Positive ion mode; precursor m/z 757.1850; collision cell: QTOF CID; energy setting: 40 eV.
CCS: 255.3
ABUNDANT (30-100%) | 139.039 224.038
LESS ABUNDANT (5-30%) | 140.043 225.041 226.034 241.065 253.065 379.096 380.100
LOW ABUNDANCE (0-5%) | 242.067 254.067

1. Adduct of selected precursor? [2M+H]+
2. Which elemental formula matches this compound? C17H18N2O6S
3. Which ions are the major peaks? 224.038 C10H10NO3S+; 139.039 C7H7O3+
4. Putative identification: 5-{[(1-methanesulfonyl-2,3-dihydro-1H-indol-5-yl)formamido]methyl}-2-methylfuran-3-carboxylic acid
5. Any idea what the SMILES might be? Cc1oc(CNC(=O)c2ccc3c(c2)CCN3S(C)(=O)=O)cc1C(=O)O
